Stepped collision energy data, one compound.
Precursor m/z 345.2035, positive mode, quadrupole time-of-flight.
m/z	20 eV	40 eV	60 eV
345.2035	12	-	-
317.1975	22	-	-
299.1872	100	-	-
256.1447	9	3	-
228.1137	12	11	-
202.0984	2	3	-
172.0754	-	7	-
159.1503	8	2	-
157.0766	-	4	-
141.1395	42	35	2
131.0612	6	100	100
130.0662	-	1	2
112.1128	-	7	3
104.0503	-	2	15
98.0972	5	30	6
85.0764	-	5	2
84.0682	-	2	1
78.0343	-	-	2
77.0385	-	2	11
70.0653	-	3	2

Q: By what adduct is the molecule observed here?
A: [M+H]+
Q: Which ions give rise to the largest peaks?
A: 141.1395 C8H17N2+; 104.0503 C7H6N+; 98.0972 C6H12N+; 77.0385 C6H5+
Q: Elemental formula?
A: C17H24N6O2
Q: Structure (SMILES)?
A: CC(C)(O)CN1CCN(C(=O)Cc2ccc(-n3cnnn3)cc2)CC1
